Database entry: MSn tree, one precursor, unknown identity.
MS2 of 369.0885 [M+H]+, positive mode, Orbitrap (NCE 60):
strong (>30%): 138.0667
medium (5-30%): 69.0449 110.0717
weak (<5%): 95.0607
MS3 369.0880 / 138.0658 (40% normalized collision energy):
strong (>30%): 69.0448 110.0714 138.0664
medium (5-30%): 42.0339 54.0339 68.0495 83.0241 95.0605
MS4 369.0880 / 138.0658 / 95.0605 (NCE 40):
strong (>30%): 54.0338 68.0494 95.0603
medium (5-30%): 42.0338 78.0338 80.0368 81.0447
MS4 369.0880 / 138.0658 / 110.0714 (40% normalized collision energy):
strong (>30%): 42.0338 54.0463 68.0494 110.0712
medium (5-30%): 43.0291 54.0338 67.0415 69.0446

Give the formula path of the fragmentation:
C16H19Cl2N4O2+, minus C10H11Cl2NO gives C6H8N3O+, minus CHNO gives C5H7N2+
C16H19Cl2N4O2+, minus C10H11Cl2NO gives C6H8N3O+, minus CO gives C5H8N3+
Give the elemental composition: C16H18Cl2N4O2
What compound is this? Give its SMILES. c1(NC(=O)N2CCOC(c3ccc(Cl)c(Cl)c3)C2)cc(C)nn1C
